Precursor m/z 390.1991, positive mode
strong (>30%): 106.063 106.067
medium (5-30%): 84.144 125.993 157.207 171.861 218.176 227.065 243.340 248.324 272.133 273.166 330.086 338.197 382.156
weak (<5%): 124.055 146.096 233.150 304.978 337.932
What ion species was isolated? [M+NH4]+. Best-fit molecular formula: C21H22F2N2O2. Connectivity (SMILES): CC(=O)Nc1ccc(CNC(=O)C2(c3cc(F)cc(F)c3)CCCC2)cc1. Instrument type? Bruker timsTOF Pro 2. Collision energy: stepped 20/40/60 eV. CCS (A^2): 267.1.
